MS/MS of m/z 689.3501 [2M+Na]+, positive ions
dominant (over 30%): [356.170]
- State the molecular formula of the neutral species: C16H23N5O3
- Top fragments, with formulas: 356.170 C16H23N5NaO3+
- MS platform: Bruker timsTOF Pro 2
- Collision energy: 40 eV
- CCS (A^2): 248.0
